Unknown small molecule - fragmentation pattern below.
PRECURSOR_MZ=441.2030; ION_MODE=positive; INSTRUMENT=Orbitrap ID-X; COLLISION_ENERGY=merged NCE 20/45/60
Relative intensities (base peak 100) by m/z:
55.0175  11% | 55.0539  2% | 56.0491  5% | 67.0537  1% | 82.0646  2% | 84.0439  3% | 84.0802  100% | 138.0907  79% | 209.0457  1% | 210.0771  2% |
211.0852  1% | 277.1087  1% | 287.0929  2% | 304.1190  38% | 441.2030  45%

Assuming [M+H]+, what neutral mass results? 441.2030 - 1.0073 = 440.1957 Da.
Of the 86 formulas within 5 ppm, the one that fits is C25H24N6O2 (-0.8 ppm, RDBE 17).
Major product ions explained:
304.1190 C17H14N5O+, loss of C8H11NO
138.0907 C8H12NO+, loss of C17H13N5O
84.0802 C5H10N+, loss of C20H15N5O2; tetrahydropyridinium (piperidine type)
84.0439 C4H6NO+, loss of C21H19N5O
56.0491 C3H6N+, loss of C22H19N5O2
55.0175 C3H3O+, loss of C22H22N6O
Annotated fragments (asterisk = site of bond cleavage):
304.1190 *n1nc(-c2ccc(Oc3ccccc3)cc2)c2c(N)ncnc21
138.0907 *C1CCCN(C(=O)C=C)C1
84.0802 *C1CCCN(*)C1
55.0175 *C(=O)C=C
The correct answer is Ibrutinib, C25H24N6O2, SMILES C=CC(=O)N1CCCC(n2nc(-c3ccc(Oc4ccccc4)cc3)c3c(N)ncnc32)C1.
